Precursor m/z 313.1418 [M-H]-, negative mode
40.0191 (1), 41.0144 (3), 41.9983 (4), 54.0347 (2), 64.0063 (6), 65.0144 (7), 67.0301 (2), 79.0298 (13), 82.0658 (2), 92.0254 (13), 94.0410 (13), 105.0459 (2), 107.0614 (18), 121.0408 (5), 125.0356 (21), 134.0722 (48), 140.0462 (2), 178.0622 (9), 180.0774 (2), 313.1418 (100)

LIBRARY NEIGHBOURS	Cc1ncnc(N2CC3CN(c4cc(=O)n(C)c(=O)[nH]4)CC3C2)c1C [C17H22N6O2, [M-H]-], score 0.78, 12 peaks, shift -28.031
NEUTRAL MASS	314.1491
FORMULA	C15H18N6O2
SMILES	Cn1c(=O)cc(N2CC3CN(c4ccncn4)CC3C2)[nH]c1=O
INSTRUMENT	Orbitrap ID-X, MSn scans merged into one pseudo-MS2
COLLISION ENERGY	stepped or merged NCE 20/40/60
